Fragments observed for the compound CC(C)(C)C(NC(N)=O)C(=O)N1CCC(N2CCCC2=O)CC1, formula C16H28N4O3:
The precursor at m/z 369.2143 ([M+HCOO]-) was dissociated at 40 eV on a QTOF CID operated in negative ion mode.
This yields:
tall: 155.082 [C7H11N2O2-]
medium: 94.040 [C4H4N3-], 118.043, 127.089 [C6H11N2O-], 323.208 [C16H27N4O3-]
short: 171.177
